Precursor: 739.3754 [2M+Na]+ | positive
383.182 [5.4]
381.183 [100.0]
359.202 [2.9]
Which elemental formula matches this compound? C17H30N2O4S. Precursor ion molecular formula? C34H60N4NaO8S2+. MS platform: Bruker timsTOF Pro 2. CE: 20 eV. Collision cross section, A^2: 254.0.
